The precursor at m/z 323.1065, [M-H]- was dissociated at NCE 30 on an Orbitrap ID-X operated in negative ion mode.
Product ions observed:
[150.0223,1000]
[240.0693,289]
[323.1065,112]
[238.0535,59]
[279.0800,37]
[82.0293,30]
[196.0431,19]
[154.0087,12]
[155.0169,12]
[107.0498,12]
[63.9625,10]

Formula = C15H20N2O4S
Smiles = Cc1ccc(S(=O)(=O)N2CCOCC2)cc1C(=O)NC1CC1
